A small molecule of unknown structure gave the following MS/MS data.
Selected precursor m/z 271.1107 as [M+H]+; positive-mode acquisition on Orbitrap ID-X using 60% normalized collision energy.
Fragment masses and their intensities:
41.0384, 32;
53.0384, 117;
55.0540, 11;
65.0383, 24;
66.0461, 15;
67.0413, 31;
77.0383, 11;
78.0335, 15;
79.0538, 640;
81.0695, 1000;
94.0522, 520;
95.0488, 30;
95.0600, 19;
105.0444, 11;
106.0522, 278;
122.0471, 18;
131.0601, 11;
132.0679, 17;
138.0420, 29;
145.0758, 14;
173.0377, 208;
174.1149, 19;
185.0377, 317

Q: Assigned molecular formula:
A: C12H18N2O3S
Q: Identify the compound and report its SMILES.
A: CS(=O)(=O)c1ccc(NCC2(O)CCCC2)nc1
